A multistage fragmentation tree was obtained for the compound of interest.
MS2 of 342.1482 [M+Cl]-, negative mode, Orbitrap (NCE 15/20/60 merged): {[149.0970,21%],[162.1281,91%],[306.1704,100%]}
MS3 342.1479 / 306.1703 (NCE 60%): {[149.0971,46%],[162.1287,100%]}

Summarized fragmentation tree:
C17H25ClNO4-, minus ClH gives C17H24NO4-
Predicted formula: C17H25NO4
Predicted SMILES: CC(Oc1cccc(C(C)(C)C)c1)C(=O)N(C)CCC(=O)O
